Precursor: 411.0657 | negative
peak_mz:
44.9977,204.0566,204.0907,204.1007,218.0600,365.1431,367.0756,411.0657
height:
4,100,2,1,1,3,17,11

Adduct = [M-H]-
Candidate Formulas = C20H14ClFN4O3 (-2.1 ppm), C11H21ClF3N4O3PS (+4.2 ppm), C17H13F4N4O2P (+4.2 ppm); 137 CHNOPSFCl formulas within 5 ppm
Formula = C20H14ClFN4O3
Neutral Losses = CO2 (carbon dioxide) to 367.0756
Smiles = O=C(O)C1=CC(c2ccc(Cl)cc2)n2ncc(C(=O)Nc3ccc(F)cc3)c2N1
Name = 7-(4-CHLOROPHENYL)-3-[(4-FLUOROPHENYL)CARBAMOYL]-4H,7H-PYRAZOLO[1,5-A]PYRIMIDINE-5-CARBOXYLIC ACID
Instrument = Orbitrap ID-X
Collision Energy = NCE 20%
